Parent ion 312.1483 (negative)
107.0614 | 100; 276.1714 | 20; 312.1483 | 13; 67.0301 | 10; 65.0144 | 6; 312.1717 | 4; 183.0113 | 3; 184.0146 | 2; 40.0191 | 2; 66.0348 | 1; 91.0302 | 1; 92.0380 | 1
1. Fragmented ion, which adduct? [M+Cl]-
2. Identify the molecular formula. C15H23N3O2
3. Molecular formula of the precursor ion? C15H23ClN3O2-
4. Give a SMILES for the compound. N(C(=O)NC1CC(C)(C)OC1(C)C)c1ccnc(C)c1
5. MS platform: Orbitrap ID-X, MSn scans merged into one pseudo-MS2
6. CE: merged NCE 20/30/40/60
